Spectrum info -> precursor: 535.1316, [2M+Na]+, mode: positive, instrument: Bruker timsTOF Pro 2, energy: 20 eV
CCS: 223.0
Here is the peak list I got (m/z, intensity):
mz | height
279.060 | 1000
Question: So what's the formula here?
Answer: C11H8N6O2
